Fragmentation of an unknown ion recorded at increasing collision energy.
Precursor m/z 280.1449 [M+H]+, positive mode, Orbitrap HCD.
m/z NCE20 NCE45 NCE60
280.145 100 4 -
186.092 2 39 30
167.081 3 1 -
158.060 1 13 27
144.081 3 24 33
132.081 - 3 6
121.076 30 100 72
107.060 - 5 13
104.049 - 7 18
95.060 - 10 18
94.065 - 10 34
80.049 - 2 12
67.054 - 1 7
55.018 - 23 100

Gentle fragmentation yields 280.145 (C17H18N3O+) as the main ion, while stronger fragmentation makes 55.018 (C3H3O+) the main ion.
{"fragments": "186.092 C12H12NO+; 158.060 C10H8NO+; 144.081 C10H10N+; 121.076 C7H9N2+; 107.060 C6H7N2+; 104.049 C7H6N+; 95.060 C5H7N2+; 94.065 C6H8N+", "formula": "C17H17N3O", "class": "N-alkylindoles", "name": "Ramosetron", "smiles": "Cn1cc(C(=O)C2CCc3nc[nH]c3C2)c2ccccc21"}
